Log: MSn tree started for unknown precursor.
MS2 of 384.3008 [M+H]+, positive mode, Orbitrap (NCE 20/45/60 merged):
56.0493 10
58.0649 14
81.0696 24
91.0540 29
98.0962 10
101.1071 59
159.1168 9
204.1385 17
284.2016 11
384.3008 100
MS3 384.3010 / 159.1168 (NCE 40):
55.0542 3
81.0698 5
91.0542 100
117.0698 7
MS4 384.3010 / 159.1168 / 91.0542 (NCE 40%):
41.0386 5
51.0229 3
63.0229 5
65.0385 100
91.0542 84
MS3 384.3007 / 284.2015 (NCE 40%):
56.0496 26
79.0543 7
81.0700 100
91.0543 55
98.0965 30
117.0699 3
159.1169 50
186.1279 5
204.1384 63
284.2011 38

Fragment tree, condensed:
C24H38N3O+, minus C12H23N3O gives C12H15+, minus C5H8 gives C7H7+
C24H38N3O+, minus C5H12N2 gives C19H26NO+
1. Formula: C24H37N3O
2. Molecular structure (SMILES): CN1CCN(C2CCC(NC(=O)C3CCC(c4ccccc4)CC3)CC2)CC1
